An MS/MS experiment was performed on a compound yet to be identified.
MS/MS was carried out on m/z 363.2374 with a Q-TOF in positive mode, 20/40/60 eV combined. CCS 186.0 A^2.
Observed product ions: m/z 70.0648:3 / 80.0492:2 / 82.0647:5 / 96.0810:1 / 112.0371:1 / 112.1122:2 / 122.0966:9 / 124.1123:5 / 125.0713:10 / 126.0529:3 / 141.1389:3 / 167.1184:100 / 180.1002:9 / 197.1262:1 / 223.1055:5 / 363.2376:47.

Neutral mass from [M+H]+: 363.2374 - 1.0073 = 362.2301 Da.
Accurate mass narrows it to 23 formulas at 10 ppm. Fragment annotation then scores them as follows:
C12H27FN10O2 -0.3 ppm, 87%
C13H31N8O2P -1.8 ppm, 91%
C17H29F3N4O +2.1 ppm, 95%
C15H26N10O +2.8 ppm, 89%
C12H30N10OS -6.5 ppm, 85%
Since C17H29F3N4O explains more fragment intensity than any rival, it was chosen (+2.1 ppm, RDBE 4).
Annotated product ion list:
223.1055 C9H14F3N2O+, loss of C8H16N2
180.1002 C8H13F3N+, loss of C9H17N3O
167.1184 C9H15N2O+, loss of C8H15F3N2
125.0713 C6H9N2O+, loss of C11H21F3N2
124.1123 C8H14N+, loss of C9H16F3N3O
122.0966 C8H12N+, loss of C9H18F3N3O
82.0647 C5H8N+, loss of C12H22F3N3O
Annotation: O=C(NCC1CCN(CC(F)(F)F)CC1)NCC1CCN(C2CC2)C1, C17H29F3N4O
